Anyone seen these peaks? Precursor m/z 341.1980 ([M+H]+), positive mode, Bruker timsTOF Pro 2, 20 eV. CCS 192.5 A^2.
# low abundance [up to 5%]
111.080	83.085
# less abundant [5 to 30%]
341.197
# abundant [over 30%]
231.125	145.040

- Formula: C19H24N4O2
- Structure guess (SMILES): c1c(C(=O)N2CCN(C(=O)C3CCCCC3)CC2)ccc2[nH]cnc12
